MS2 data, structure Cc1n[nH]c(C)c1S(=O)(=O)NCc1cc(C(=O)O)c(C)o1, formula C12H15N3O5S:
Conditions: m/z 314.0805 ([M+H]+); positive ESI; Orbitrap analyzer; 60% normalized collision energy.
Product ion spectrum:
121.028 | 100.0 C7H5O2+; 159.022 | 72.6 C5H7N2O2S+; 42.034 | 52.5; 139.039 | 48.8 C7H7O3+; 79.018 | 17.9 C5H3O+; 65.038 | 16.7 C5H5+; 111.055 | 12.8; 123.066 | 12.1
